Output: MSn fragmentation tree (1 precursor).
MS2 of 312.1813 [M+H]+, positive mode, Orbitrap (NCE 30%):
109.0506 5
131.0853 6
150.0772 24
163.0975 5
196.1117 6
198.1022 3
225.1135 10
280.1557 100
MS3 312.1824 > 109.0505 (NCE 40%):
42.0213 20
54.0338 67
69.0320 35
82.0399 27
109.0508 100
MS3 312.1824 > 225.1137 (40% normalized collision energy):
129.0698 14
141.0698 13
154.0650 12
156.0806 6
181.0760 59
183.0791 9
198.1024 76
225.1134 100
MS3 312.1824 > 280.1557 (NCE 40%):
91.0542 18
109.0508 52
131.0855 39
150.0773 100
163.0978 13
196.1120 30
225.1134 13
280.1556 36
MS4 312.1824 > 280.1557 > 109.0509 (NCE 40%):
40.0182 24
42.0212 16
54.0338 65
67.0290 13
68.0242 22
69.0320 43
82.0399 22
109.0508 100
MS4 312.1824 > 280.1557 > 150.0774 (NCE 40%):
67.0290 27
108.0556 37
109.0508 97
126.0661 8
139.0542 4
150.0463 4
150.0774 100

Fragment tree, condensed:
C17H22N5O+ -(CH4O)-> C16H18N5+ -(C10H10)-> C6H8N5+
{"formula": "C17H21N5O", "smiles": "CCC(CNc1cc(C)nc2ncnn12)(OC)c1ccccc1"}
